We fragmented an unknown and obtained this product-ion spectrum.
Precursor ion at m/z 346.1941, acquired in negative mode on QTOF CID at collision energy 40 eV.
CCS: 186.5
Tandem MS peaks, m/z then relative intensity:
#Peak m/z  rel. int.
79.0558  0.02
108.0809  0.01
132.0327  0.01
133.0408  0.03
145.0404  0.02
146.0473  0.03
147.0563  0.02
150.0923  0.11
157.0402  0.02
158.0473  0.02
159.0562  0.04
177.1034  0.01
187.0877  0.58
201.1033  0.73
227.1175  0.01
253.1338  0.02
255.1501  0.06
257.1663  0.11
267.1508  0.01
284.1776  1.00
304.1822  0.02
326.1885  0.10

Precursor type [M-H]-; M(neutral) = 346.1941 + 1.0073 = 347.2014 Da.
Accurate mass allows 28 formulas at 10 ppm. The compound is C19H26FN3O2 (+1.4 ppm, 8 rings plus double bonds).
Explained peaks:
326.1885 C19H24N3O2-, loss of hydrogen fluoride (FH)
257.1663 C16H21N2O-, loss of C3H4FNO
201.1033 C12H13N2O-, loss of C7H12FNO
187.0877 C11H11N2O-, loss of C8H14FNO
150.0923 C9H12NO-, loss of C10H13FN2O
Possible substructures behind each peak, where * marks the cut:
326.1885 *c1cccc(N2CCCC2)c1NC(=O)CC1CCCCN1C(C)=O
201.1033 *CC(=O)Nc1c(*)cccc1N1CCCC1
187.0877 *C(=O)Nc1c(*)cccc1N1CCCC1
Thus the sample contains 2-(1-acetylpiperidin-2-yl)-N-[2-fluoro-6-(pyrrolidin-1-yl)phenyl]acetamide (C19H26FN3O2), drawn as c1cc(F)c(NC(=O)CC2CCCCN2C(C)=O)c(N2CCCC2)c1.
